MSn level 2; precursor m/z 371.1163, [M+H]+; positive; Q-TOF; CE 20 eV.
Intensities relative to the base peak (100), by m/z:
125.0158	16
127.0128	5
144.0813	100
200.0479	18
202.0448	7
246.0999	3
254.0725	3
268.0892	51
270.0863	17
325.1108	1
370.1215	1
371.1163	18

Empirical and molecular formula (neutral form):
C20H19ClN2O3
Key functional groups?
carboxylic acid; amide; benzene ring; indole; aryl chloride
In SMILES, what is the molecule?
Cc1cccc2[nH]cc(CC(=O)N(CC(=O)O)Cc3ccc(Cl)cc3)c12
